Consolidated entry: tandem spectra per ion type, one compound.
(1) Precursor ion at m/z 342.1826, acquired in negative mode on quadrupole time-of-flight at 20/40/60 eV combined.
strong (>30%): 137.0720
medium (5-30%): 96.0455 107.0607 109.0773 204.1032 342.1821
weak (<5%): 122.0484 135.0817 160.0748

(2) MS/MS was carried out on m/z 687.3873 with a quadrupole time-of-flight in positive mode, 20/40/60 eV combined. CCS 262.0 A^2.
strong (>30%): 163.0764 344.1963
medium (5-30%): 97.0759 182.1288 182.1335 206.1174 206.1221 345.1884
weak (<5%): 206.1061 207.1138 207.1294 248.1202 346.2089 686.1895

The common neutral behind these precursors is 343.1899 from 342.1826 as [M-H]-; 343.1900 from 687.3873 as [2M+H]+.
formula	C19H25N3O3
fragments	from the [2M+H]+ precursor, 344.1963 C19H26N3O3+; 206.1174 C12H16NO2+; 182.1288 C9H16N3O+; 163.0764 C10H11O2+; 97.0759 C5H9N2+
smiles	Cc1n[nH]c(C)c1C1COCCN1C(=O)c1ccc(C(C)C)cc1O
